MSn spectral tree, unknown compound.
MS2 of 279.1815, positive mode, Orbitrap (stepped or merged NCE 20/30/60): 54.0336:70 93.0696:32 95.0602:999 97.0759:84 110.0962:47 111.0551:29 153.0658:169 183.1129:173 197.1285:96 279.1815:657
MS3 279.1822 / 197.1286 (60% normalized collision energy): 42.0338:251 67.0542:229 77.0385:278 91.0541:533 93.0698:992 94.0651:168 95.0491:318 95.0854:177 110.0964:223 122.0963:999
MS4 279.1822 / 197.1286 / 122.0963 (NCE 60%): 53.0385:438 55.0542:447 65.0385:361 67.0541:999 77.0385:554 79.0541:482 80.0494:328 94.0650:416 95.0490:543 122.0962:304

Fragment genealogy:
C14H23N4O2+, minus C4H6N2 gives C10H17N2O2+, minus C2H5NO2 gives C8H12N+
By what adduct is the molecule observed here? [M+H]+
Formula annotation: C14H22N4O2
Structure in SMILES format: Cn1ccnc1COCC(=O)NC12CCCC1NCC2
State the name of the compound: 2-[(1-methyl-1H-imidazol-2-yl)methoxy]-N-{octahydrocyclopenta[b]pyrrol-3a-yl}acetamide
